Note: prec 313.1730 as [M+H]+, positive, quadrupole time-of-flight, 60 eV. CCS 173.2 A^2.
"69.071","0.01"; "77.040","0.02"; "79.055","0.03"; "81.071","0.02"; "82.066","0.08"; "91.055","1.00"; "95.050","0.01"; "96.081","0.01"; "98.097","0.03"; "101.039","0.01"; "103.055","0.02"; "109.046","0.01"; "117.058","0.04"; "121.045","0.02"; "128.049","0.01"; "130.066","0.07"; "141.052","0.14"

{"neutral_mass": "312.1649", "formula": "C16H22F2N2O2", "groups": "methoxy, urea, benzene ring, piperidine", "smiles": "C(=O)(NC(c1ccccc1)C(F)F)N1CCC(C)(OC)CC1"}
